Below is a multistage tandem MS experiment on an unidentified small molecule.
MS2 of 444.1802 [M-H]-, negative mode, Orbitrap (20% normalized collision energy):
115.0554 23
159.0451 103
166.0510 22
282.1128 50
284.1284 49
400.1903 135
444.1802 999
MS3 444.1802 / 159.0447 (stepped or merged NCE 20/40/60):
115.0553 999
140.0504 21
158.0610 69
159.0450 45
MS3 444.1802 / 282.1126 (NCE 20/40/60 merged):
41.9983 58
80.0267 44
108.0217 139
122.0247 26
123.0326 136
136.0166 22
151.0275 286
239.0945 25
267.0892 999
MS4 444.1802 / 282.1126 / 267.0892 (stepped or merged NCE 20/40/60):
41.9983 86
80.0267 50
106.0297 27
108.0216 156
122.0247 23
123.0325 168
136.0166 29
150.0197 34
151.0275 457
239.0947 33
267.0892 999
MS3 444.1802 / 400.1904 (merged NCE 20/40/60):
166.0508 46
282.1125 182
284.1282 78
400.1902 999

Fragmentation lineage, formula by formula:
C27H26NO5-, minus C17H19NO3 gives C10H7O2-
C27H26NO5-, minus C10H10O2 gives C17H16NO3-, minus CH3 gives C16H13NO3-
C27H26NO5-, minus CO2 gives C26H26NO3-
Formula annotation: C27H27NO5
Report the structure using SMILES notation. COc1ccc(C(=O)NC2(C(=O)O)Cc3ccccc3C2)cc1OCCc1cccc(C)c1
